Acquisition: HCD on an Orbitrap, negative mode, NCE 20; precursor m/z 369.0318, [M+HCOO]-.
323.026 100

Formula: C14H13ClN2O3S
Fragments: 323.026 C14H12ClN2O3S-
Rdbe: 9
Smiles: NS(=O)(=O)c1ccc(CNC(=O)c2ccccc2Cl)cc1
